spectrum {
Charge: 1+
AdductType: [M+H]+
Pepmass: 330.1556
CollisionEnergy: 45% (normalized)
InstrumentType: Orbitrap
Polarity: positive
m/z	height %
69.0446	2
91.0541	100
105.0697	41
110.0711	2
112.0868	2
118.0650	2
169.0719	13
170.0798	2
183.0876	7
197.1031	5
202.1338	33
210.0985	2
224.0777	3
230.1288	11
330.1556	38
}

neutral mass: 329.1488
fragments: 197.1031 C8H13N4O2+, 183.0876 C7H11N4O2+, 169.0719 C6H9N4O2+, 105.0697 C8H9+, 91.0541 C7H7+
formula: C16H19N5O3
rdbe: 10
groups: lactam; methoxy; benzene ring; piperazine
smiles: COc1nc(OC)nc(N2CCN(Cc3ccccc3)C(=O)C2)n1
